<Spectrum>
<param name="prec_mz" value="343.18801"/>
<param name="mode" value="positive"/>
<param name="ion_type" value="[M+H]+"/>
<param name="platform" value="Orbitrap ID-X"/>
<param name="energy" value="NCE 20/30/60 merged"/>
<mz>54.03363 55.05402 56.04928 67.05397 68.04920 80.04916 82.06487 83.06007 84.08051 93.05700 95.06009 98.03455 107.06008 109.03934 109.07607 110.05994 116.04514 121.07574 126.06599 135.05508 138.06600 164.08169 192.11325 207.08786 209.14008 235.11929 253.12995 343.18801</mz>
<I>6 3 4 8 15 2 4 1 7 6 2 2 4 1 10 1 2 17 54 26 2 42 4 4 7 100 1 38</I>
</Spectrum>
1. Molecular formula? C17H22N6O2
2. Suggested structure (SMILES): O=C(NCc1ccncc1)N1CCC(n2nc(C3CC3)[nH]c2=O)CC1
3. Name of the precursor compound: 4-(3-cyclopropyl-5-hydroxy-1H-1,2,4-triazol-1-yl)-N-[(pyridin-4-yl)methyl]piperidine-1-carboxamide
